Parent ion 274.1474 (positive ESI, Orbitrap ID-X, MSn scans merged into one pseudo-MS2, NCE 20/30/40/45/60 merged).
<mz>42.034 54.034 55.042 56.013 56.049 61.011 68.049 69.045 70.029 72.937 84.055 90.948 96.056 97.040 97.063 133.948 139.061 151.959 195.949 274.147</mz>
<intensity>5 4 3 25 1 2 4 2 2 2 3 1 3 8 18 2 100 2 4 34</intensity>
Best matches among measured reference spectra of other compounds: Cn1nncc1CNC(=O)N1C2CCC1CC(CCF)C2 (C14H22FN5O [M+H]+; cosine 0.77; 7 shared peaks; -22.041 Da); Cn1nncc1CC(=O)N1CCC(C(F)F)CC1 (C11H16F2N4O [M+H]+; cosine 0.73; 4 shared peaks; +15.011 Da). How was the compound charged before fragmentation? [M+H]+. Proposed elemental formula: C11H17F2N5O. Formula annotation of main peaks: 139.061 C5H7N4O+, 97.063 C4H7N3+, 97.040 C4H5N2O+, 56.013 C2H2NO+, 42.034 C2H4N+. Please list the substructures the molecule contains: urea. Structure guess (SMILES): FC1(F)CCC(NC(=O)NCc2cnnn2C)CC1. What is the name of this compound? 1-(4,4-difluorocyclohexyl)-3-[(1-methyl-1H-1,2,3-triazol-5-yl)methyl]urea.
